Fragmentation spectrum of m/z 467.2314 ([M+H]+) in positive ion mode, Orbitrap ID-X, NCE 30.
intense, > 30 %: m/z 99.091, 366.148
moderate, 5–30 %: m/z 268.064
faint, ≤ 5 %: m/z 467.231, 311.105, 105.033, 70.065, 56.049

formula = C22H34N4O5S
smiles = C(NS(=O)(=O)c1ccc(C(=O)N2CCN(CC(=O)NC(C)CC)CC2)cc1)C1CCCO1
